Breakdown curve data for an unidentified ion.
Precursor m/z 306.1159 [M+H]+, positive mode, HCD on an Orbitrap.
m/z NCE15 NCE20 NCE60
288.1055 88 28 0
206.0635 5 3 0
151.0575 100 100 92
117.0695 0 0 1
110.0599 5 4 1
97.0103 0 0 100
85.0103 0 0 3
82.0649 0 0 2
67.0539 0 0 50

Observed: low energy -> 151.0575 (C9H11S+) base peak; high energy -> 97.0103 (C5H5S+) base peak.
Assigned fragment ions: 288.1055 C16H18NO2S+; 151.0575 C9H11S+; 97.0103 C5H5S+; 67.0539 C5H7+
What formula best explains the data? C16H19NO3S
Top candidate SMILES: O=C(NCC(O)c1ccoc1)C1(c2cccs2)CCCC1
